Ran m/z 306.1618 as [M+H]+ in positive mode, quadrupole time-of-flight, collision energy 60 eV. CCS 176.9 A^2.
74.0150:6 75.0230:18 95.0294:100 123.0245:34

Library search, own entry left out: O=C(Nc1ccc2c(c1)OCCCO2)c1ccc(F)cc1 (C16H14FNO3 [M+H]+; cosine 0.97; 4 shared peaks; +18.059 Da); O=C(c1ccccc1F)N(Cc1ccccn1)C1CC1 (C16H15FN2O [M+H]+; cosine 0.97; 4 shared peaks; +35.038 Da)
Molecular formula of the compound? C16H20FN3O2
Inferred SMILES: O=C1CCC(CN2CCN(C(=O)c3cccc(F)c3)CC2)N1
